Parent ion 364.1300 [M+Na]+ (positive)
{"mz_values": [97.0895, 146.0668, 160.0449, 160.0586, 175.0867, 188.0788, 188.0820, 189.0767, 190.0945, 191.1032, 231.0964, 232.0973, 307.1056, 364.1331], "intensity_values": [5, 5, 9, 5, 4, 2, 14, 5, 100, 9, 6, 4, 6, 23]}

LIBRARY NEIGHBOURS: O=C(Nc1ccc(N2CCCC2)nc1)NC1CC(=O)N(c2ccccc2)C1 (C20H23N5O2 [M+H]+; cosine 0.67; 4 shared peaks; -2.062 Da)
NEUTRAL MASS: 341.1409
FORMULA: C15H23N3O4S
NAME: 2-(cyclopentanesulfonyl)-1-[3-(5-methyl-1,2,4-oxadiazol-3-yl)piperidin-1-yl]ethan-1-one
SMILES: Cc1nc(C2CCCN(C(=O)CS(=O)(=O)C3CCCC3)C2)no1
INSTRUMENT: Bruker timsTOF Pro 2
COLLISION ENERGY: 40 eV
CCS: 177.8
